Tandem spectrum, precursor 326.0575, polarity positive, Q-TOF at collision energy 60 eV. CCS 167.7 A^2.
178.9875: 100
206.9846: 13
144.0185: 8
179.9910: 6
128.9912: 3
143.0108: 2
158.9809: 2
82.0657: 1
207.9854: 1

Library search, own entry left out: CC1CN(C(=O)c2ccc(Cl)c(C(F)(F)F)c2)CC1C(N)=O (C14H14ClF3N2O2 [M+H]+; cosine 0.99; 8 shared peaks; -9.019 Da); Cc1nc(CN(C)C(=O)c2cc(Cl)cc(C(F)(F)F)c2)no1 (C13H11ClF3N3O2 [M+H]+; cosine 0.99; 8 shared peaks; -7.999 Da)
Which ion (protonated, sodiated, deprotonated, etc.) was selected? [M+H]+
Formula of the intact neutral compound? C13H12ClF4NO2
Loss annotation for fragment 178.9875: C6H10FNO2
Suggested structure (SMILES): C1(F)CC(CO)N(C(=O)c2ccc(Cl)c(C(F)(F)F)c2)C1
Any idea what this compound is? [(2S,4S)-1-[4-chloro-3-(trifluoromethyl)benzoyl]-4-fluoropyrrolidin-2-yl]methanol
